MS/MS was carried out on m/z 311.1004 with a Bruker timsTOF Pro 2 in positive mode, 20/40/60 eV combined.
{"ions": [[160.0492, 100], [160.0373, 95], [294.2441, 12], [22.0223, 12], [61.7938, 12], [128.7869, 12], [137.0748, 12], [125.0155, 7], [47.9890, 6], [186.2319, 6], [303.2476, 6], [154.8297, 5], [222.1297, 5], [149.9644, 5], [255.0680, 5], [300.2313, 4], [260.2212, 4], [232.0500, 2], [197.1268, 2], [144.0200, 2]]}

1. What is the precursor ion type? [M+H]+
2. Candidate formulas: C15H13F3N2O2 (+0.7 ppm), C12H14N4O6 (+5.8 ppm), C17H20ClFS (-8.7 ppm), C10H20ClN4O3P (-9.8 ppm); 60 CHNOPSFCl formulas within 10 ppm
3. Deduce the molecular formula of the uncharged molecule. C15H13F3N2O2
4. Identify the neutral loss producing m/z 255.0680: F2H4N
5. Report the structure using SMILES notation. COc1ccc(NC(=O)CNc2c(F)cc(F)cc2F)cc1
